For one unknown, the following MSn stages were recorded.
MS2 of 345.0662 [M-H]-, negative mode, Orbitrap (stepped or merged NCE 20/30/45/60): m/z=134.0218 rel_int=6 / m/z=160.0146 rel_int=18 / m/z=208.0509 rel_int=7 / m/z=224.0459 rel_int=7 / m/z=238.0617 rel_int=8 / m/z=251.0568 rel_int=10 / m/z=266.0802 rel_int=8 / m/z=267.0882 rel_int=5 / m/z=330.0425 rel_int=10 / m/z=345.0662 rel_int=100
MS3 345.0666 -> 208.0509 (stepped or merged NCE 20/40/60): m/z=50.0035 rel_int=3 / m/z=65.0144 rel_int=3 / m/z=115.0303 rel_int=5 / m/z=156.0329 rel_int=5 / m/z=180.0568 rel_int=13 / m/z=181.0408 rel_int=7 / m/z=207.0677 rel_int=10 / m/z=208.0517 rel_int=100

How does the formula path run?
C15H13N4O4S- -(C3H7NO3S)-> C12H6N3O-
Formula	C15H14N4O4S
Smiles	Cc1noc2ncc(NC(=O)c3cccc(NS(C)(=O)=O)c3)cc12
